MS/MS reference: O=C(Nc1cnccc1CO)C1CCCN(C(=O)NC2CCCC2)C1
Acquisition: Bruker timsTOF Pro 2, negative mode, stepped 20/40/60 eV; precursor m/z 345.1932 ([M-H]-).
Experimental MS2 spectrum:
W [up to 5%]: [121.041,204.114,345.193]
M [5 to 30%]: [93.046]
S [over 30%]: [128.072,234.125]
